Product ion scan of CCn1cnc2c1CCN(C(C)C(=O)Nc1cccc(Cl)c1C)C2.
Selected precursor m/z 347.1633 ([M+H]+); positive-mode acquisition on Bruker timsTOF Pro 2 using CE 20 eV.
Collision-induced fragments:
- [123.092,100%] [C7H11N2+]
- [135.092,3%] [C8H11N2+]
- [154.042,3%] [C8H9ClN+]
- [178.134,13%] [C10H16N3+]
- [225.080,12%] [C11H14ClN2O+]
- [347.164,48%] [C18H24ClN4O+]
Ion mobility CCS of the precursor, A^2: 182.2
